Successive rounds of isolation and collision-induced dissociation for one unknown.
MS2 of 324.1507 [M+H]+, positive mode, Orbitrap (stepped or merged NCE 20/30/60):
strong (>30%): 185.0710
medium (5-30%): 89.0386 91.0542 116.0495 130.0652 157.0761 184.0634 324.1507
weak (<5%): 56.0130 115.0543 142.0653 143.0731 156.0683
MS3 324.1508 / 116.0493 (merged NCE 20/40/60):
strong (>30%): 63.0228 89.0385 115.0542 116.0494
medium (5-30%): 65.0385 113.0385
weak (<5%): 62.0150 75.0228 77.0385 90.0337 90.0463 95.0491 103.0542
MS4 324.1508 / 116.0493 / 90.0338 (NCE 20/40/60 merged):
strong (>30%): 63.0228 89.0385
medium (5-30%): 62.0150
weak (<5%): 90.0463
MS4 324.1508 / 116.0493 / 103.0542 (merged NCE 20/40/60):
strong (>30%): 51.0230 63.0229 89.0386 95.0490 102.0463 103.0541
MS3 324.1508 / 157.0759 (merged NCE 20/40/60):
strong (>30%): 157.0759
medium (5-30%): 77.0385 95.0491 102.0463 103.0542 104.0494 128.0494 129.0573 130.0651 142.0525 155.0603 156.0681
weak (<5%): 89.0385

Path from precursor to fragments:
C19H19FN3O+, minus C11H13FN2O gives C8H6N+, minus C2H2 gives C6H4N+
C19H19FN3O+, minus C9H10FNO gives C10H9N2+
formula: C19H18FN3O
class: Ethers
name: 2-(2-fluorophenyl)-N-[3-(pyrimidin-2-yloxy)benzyl]ethanamine
smiles: n1cccnc1Oc1cccc(CNCCc2ccccc2F)c1
